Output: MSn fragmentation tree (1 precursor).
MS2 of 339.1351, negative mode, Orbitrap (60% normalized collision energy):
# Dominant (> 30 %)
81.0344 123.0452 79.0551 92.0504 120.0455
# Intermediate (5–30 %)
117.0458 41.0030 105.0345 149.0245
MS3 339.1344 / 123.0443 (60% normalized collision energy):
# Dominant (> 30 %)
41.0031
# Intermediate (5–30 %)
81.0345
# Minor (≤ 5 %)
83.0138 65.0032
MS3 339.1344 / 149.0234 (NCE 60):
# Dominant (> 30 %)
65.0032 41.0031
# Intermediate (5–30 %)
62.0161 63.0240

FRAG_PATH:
C19H19N2O4-, minus C12H12N2O2 gives C7H7O2-
C19H19N2O4-, minus C11H14N2O gives C8H5O3-
ADDUCT: [M-H]-
FORMULA: C19H20N2O4
SMILES: Cc1cc(=O)oc(C)c1C(=O)Nc1ccccc1C(=O)N1CCCC1
